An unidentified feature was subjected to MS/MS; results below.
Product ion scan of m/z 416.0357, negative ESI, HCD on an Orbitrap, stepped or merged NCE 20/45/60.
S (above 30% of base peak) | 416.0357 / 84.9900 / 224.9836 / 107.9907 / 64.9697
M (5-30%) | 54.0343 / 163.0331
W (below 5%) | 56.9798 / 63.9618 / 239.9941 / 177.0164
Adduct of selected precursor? [M-H]-. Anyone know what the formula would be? C16H14F3N3O3S2. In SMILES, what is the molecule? Cn1nc(-c2cccs2)cc1CNS(=O)(=O)c1ccc(OC(F)(F)F)cc1.
